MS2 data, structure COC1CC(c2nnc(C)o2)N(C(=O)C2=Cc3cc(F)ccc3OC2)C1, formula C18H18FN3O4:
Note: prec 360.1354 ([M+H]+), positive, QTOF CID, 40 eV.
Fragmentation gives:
-----
177.035  100 <C10H6FO2+>
149.040  45 <C9H6FO+>
133.045  23 <C9H6F+>
101.038  2 <C8H5+>
-----
CCS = 185.2
